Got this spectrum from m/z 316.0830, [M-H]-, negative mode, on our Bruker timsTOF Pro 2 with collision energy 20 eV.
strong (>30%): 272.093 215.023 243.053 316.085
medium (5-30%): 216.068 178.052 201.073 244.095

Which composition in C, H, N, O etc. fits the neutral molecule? C16H15NO6. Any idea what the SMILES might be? Cc1oc(CNC(=O)c2ccc3c(c2)OCCO3)cc1C(=O)O.
